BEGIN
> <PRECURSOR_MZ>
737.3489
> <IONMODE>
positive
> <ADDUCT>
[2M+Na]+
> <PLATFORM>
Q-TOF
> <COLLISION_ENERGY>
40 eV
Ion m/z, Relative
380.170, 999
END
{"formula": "C18H23N5O3", "fragments": "380.170 C18H23N5NaO3+"}
